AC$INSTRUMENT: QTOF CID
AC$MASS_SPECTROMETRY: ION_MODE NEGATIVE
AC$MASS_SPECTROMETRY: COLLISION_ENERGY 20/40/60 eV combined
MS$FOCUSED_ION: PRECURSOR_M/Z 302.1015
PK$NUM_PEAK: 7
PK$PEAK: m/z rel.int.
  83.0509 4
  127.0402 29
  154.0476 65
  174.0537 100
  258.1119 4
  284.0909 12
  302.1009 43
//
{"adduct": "[M-H]-", "neutral_mass": "303.1082", "formula": "C14H16F3NO3", "fragments": "284.0909 C14H13F3NO2-, 258.1119 C13H15F3NO-, 174.0537 C8H7F3N-, 154.0476 C8H6F2N-, 127.0402 C6H7O3-", "neutral_losses": "H2O (water) to 284.0909, CO2 (carbon dioxide) to 258.1119", "rdbe": "6", "smiles": "Cc1ccc(C(F)(F)F)cc1NC(=O)CC(C)(C)C(=O)O"}
